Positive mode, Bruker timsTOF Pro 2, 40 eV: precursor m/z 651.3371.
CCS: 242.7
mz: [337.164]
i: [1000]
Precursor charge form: [2M+Na]+
Neutral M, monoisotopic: 314.1743
Which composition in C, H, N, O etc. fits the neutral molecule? C17H22N4O2
Q: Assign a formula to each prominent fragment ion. 337.164 C17H22N4NaO2+
Double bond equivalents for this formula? 9
